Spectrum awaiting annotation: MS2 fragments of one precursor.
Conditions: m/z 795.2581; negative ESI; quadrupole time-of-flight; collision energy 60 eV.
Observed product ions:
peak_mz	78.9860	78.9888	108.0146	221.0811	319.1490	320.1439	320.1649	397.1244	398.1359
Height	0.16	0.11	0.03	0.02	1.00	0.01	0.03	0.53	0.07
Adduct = [2M-H]-
Formula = C15H24F2N2O6S
Smiles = CS(=O)(=O)N(CC(=O)O)CC1CN(C(=O)C2CCC(F)(F)CC2)CCO1
